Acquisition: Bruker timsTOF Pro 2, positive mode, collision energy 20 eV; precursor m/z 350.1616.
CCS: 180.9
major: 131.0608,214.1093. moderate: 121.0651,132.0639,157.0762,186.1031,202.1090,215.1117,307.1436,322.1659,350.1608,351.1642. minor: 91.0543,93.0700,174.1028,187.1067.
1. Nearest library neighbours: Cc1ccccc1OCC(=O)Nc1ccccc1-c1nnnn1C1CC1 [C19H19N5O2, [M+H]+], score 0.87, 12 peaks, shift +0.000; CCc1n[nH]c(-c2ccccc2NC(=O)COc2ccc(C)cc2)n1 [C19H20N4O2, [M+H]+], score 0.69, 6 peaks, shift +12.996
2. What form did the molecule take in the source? [M+H]+
3. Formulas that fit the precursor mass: C19H19N5O2 (+1.3 ppm), C13H25Cl2N7 (-1.5 ppm), C19H27NOS2 (+2.6 ppm), C12H24FN7S2 (+7.0 ppm); 54 CHNOPSFCl formulas within 10 ppm
4. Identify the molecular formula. C19H19N5O2
5. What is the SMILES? O(CC(=O)Nc1ccccc1-c1nnnn1C1CC1)c1ccc(C)cc1
6. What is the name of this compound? N-[2-(1-cyclopropyl-1H-1,2,3,4-tetrazol-5-yl)phenyl]-2-(4-methylphenoxy)acetamide
